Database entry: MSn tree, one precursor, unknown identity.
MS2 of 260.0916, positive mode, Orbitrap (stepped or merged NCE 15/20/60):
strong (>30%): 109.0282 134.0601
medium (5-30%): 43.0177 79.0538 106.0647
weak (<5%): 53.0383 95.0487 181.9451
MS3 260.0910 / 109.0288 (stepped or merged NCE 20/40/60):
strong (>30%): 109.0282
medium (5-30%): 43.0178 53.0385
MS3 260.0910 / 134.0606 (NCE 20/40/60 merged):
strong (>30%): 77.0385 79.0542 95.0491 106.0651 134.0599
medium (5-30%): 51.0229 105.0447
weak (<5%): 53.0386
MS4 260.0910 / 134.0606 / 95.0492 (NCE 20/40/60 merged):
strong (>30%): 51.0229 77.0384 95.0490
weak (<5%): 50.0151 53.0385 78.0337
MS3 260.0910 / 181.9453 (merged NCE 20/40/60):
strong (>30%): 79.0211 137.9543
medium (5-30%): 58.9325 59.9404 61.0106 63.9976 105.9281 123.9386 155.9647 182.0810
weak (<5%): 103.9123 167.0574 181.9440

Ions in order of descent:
C14H14NO4+, minus C8H9NO2 gives C6H5O2+
C14H14NO4+, minus C6H6O3 gives C8H8NO+, minus C2HN gives C6H7O+
How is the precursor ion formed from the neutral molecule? [M+H]+. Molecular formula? C14H13NO4. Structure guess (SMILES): Cc1cccc(C(=O)O)c1NC(=O)c1ccoc1C.
